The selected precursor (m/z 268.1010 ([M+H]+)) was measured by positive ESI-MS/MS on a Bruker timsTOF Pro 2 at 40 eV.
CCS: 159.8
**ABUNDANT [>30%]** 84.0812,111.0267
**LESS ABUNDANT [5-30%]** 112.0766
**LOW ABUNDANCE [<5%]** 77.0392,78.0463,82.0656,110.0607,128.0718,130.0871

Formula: C13H17NO3S
Smiles: C1CC(C)(C(=O)O)CN1C(=O)Cc1ccc(C)s1
Name: 3-methyl-1-[2-(5-methylthiophen-2-yl)acetyl]pyrrolidine-3-carboxylic acid
